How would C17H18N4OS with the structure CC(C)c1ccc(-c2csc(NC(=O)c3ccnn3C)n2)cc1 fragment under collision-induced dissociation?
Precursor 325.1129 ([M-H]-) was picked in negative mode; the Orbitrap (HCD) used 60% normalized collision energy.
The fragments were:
large (30-100%): 149.046
medium (5-30%): 54.034; 81.045 [C4H5N2-]; 175.058; 216.072 [C12H12N2S-]; 309.080 [C16H13N4OS-]
small (0-5%): 243.059 [C13H11N2OS-]
